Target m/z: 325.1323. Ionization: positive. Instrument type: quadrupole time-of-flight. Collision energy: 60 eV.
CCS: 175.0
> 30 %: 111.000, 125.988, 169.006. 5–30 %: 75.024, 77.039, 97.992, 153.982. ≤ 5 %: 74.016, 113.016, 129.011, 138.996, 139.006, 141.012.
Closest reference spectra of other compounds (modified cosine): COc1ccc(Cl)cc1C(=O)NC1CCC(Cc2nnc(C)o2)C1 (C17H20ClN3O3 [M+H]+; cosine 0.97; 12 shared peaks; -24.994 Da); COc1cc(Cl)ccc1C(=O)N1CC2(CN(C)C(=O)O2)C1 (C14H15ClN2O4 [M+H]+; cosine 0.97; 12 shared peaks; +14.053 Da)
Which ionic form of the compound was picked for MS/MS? [M+H]+
Candidate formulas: C9H21ClN8OS (+0.8 ppm), C16H21ClN2O3 (+2.9 ppm), C12H22F5O2P (-8.4 ppm); 49 CHNOPSFCl formulas within 10 ppm
Empirical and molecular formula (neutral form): C16H21ClN2O3
Give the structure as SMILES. COc1ccc(Cl)cc1C(=O)N1CCN(C2CCOC2)CC1
Chemical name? 1-(5-chloro-2-methoxybenzoyl)-4-(oxolan-3-yl)piperazine
